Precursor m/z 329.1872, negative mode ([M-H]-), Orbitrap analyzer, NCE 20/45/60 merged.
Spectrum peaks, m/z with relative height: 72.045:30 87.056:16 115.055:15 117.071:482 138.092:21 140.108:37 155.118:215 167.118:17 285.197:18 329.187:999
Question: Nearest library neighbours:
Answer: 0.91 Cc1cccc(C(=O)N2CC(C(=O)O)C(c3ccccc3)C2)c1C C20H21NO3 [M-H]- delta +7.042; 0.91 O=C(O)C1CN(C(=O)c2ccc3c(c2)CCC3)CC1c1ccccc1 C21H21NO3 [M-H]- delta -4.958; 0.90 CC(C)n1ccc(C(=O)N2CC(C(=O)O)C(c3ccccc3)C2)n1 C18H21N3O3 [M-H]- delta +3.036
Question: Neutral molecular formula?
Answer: C19H26N2O3
Question: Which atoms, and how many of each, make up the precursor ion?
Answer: C19H25N2O3-
Question: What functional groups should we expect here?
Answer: carboxylic acid; amide; tertiary amine; benzene ring; pyrrolidine
Question: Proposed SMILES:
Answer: c1ccccc1C1CN(C(C)C(=O)NC2CCCC2)CC1C(=O)O
